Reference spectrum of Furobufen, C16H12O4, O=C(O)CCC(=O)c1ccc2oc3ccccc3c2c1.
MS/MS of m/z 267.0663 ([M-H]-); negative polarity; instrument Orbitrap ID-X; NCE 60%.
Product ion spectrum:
intense:
55.0185
moderate:
167.0495, 191.0488, 193.0653
